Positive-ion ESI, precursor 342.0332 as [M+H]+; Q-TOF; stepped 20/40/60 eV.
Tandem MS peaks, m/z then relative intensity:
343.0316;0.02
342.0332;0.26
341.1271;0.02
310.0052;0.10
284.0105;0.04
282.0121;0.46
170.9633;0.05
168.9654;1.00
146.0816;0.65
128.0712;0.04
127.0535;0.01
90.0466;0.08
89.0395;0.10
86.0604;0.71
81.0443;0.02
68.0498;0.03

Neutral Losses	CH4O (methanol) to 310.0052
Formula	C14H16BrNO4
Name	methyl (2S,4R)-1-[2-(3-bromophenyl)acetyl]-4-hydroxypyrrolidine-2-carboxylate
Smiles	COC(=O)C1CC(O)CN1C(=O)Cc1cccc(Br)c1
